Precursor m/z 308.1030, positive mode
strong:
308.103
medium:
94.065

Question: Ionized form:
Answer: [M+H]+
Question: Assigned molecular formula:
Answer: C17H13N3O3
Question: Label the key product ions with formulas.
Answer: 94.065 C6H8N+
Question: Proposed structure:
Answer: c12ccccc1oc1c(=O)n(Cc3ccn(C)c(=O)c3)cnc12
Question: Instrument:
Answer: Orbitrap ID-X
Question: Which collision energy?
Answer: 20% (normalized)
